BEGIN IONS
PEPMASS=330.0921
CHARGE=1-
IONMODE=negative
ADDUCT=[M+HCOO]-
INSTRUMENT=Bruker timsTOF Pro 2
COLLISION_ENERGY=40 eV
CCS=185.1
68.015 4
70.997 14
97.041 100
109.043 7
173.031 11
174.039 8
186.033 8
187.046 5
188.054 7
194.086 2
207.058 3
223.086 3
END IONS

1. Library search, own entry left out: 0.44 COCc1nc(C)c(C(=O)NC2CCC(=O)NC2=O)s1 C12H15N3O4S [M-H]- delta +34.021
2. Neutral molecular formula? C15H15N3OS
3. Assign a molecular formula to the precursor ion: C16H16N3O3S-
4. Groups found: urea; benzene ring; thiazole; alkyne
5. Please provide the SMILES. C#CCNC(=O)NCc1sc(-c2ccccc2)nc1C
